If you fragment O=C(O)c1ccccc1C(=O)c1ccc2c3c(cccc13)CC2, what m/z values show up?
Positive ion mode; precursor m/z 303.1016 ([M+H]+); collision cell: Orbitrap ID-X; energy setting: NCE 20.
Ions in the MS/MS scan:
149.0233=96  155.0855=100  285.0914=33
